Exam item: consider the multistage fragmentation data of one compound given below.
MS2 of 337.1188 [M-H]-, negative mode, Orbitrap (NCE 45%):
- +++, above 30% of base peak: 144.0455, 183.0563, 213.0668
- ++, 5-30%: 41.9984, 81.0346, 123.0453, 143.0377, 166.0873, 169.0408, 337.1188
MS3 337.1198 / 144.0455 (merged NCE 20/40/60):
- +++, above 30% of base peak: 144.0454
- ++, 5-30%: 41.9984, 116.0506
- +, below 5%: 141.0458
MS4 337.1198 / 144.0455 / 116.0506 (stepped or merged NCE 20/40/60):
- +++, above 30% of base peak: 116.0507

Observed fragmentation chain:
C19H17N2O4-, minus C10H11NO3 gives C9H6NO-, minus CO gives C8H6N-
{"formula": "C19H18N2O4", "smiles": "Cc1ccc(C2COCCN2C(=O)c2c[nH]c(=O)c3ccccc23)o1"}
